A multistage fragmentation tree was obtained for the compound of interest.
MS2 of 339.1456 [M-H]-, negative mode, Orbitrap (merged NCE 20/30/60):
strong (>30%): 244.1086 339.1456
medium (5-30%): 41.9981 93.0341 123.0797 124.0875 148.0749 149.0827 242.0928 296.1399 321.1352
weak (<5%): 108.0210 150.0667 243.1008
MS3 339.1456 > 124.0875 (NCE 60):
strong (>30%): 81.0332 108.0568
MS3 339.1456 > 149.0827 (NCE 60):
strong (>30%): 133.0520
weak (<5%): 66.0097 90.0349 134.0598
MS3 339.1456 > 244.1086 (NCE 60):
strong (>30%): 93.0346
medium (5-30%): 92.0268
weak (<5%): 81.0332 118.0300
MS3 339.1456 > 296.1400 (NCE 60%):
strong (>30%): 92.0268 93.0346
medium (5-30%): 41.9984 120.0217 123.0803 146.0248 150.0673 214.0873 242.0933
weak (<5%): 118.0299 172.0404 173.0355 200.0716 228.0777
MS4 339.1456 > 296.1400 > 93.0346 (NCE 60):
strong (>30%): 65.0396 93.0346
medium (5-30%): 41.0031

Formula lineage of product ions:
C18H19N4O3- -(C12H9NO3)-> C6H10N3-
C18H19N4O3- -(C11H10O3)-> C7H9N4-
C18H19N4O3- -(C5H5NO)-> C13H14N3O2-
C18H19N4O3- -(CHNO)-> C17H18N3O2- -(C11H13N3O)-> C6H5O-
Provide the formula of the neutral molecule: C18H20N4O3. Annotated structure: C#CCCOc1ccc(C(=O)Nc2c(C(N)=O)n[nH]c2C(C)C)cc1.
